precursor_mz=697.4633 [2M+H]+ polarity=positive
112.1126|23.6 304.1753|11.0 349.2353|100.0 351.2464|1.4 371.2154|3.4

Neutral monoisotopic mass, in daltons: 348.2274. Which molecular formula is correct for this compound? C17H28N6O2. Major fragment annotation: 349.2353 C17H29N6O2+; 112.1126 C7H14N+. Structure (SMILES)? C(=O)(C1Cn2c(C)nnc2CN1C(=O)CN1CCC(C)CC1)N(C)C. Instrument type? Bruker timsTOF Pro 2. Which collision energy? 40 eV. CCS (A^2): 262.8.
